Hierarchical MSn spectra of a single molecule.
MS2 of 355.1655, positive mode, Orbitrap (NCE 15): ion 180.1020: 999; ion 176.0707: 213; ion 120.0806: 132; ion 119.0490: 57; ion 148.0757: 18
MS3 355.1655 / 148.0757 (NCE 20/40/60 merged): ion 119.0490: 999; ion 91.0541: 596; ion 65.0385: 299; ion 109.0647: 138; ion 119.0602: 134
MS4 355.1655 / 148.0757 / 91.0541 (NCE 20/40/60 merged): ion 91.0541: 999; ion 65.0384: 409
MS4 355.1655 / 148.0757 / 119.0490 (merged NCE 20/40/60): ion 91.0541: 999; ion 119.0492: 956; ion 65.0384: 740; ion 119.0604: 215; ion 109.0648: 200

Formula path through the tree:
C20H23N2O4+, minus C11H13NO3 gives C9H10NO+, minus C2H3NO gives C7H7+
C20H23N2O4+, minus C11H13NO3 gives C9H10NO+, minus CH3N gives C8H7O+
ADDUCT	[M+H]+
FORMULA	C20H22N2O4
SMILES	COC(=O)C(Cc1ccccc1)NC(=O)CNC(=O)c1ccc(C)cc1
